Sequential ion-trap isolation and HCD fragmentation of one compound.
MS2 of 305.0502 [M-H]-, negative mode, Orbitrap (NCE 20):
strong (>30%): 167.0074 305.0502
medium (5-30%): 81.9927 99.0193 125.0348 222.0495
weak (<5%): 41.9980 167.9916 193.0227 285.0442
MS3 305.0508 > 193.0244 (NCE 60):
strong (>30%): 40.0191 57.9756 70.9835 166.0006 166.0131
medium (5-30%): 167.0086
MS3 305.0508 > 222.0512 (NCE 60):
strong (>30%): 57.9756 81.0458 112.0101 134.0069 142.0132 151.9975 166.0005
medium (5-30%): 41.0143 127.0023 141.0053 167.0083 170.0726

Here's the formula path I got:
C13H10FN4O2S- -(C4H4N2O2)-> C9H6FN2S-
C13H10FN4O2S- -(C3HNO2)-> C10H9FN3S-
{"formula": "C13H11FN4O2S", "smiles": "C1NC(=O)N(C2CN(c3nc4c(F)cccc4s3)C2)C1=O", "name": "3-[1-(4-Fluoro-1,3-benzothiazol-2-yl)azetidin-3-yl]imidazolidine-2,4-dione"}
